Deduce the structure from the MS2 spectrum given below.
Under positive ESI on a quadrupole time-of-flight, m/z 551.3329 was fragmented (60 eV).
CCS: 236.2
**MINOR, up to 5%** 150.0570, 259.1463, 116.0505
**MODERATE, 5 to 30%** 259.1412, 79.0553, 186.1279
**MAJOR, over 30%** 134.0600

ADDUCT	[2M+H]+
FORMULA	C15H21N3O2
RDBE	7
SMILES	NCc1ccc(C(=O)N2CCCC(CC(N)=O)C2)cc1
